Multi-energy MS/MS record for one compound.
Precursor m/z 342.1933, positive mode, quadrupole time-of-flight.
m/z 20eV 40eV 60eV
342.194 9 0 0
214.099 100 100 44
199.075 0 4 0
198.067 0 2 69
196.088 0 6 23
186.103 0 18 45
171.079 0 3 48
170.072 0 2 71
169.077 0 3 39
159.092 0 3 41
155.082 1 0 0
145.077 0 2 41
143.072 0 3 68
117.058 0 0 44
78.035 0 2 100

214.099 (C12H12N3O+) rules the low-energy spectrum, and 78.035 (C5H4N+) rules the high-energy one.
Adduct	[M+H]+
Formula	C18H23N5O2
Smiles	c1cccnc1-n1ncc(C(=O)N2CCC(CC(N)=O)C2)c1C(C)C
Name	2-{1-[5-(propan-2-yl)-1-(pyridin-2-yl)-1H-pyrazole-4-carbonyl]pyrrolidin-3-yl}acetamide
